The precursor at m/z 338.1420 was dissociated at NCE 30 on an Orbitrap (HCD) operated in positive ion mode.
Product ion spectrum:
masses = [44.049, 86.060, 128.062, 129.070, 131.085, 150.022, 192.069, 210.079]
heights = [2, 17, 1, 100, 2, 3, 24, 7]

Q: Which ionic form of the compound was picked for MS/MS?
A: [M+H]+
Q: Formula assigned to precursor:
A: C17H24NO4S+
Q: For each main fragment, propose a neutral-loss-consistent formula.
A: 210.079 C7H16NO4S+, 192.069 C7H14NO3S+, 129.070 C10H9+, 86.060 C4H8NO+
Q: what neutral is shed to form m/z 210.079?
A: C10H8
Q: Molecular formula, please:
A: C17H23NO4S
Q: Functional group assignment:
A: amide; benzene ring; morpholine
Q: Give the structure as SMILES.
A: CC(C)S(=O)(=O)CC(=O)N1CCOC2(CCc3ccccc32)C1
